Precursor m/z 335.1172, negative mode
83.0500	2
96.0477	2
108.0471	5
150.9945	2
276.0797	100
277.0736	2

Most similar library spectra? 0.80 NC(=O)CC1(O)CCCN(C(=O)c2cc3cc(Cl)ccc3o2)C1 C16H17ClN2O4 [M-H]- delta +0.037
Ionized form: [M-H]-
Mass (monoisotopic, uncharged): 336.1241
Which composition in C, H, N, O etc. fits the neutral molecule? C17H21ClN2O3
Annotate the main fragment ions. 276.0797 C15H15ClNO2-; 108.0471 C6H6NO-
Assigned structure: c1(Cl)cccc(C2(C(=O)N3CCCC(O)(CC(N)=O)C3)CC2)c1
Which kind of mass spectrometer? Bruker timsTOF Pro 2
Energy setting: stepped 20/40/60 eV
Collision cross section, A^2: 177.6
